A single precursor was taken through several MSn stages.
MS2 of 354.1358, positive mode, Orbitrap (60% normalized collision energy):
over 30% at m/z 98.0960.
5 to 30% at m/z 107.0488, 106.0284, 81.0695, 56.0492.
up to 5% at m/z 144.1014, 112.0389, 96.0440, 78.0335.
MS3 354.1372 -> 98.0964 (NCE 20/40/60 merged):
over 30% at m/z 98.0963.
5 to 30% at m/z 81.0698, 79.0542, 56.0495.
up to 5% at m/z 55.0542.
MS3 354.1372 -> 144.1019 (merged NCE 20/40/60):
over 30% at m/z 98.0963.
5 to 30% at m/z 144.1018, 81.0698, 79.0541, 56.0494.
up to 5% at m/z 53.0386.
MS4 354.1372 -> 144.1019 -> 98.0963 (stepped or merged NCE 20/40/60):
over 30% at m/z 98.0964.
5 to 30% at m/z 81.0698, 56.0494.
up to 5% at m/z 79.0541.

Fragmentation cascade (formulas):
C17H24NO5S+ -(C11H12O5S)-> C6H12N+
C17H24NO5S+ -(C10H10O3S)-> C7H14NO2+ -(CH2O2)-> C6H12N+
Question: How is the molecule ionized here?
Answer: [M+H]+
Question: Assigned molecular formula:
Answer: C17H23NO5S
Question: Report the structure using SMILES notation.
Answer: CCS(=O)(=O)c1ccc(CC(=O)NC2(C(=O)O)CCCCC2)cc1
